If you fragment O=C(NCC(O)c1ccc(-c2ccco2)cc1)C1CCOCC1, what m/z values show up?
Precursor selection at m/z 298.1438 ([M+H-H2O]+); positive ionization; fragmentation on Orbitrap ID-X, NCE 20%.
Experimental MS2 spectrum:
186.0911:100%
85.0644:65%
298.1440:22%
113.0593:18%
67.0539:8%
57.0696:4%
43.0177:2%
